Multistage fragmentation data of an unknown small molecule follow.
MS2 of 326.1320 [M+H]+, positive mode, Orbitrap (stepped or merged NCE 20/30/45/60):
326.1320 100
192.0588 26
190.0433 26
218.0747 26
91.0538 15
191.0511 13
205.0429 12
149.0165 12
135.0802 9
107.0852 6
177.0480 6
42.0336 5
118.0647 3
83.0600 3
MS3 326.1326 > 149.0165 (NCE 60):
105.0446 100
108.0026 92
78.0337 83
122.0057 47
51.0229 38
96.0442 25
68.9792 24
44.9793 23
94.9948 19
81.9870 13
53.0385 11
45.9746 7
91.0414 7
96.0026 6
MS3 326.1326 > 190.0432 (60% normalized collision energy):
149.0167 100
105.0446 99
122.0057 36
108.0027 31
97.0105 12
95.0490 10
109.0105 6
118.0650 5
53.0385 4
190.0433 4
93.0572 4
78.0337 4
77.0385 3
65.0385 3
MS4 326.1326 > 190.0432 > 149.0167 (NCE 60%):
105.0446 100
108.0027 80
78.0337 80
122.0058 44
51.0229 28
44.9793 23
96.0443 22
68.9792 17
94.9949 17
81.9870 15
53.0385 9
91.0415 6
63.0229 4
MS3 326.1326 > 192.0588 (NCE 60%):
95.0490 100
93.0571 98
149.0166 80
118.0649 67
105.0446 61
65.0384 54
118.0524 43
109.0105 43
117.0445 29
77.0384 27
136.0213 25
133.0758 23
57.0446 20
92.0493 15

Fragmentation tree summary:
C18H20N3OS+ -(C9H12O)-> C9H8N3S+ -(C2H3N)-> C7H5N2S+
C18H20N3OS+ -(C9H10O)-> C9H10N3S+
- Formula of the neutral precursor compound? C18H19N3OS
- Putative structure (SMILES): Cc1ccccc1OCCSc1nnc(C)n1-c1ccccc1
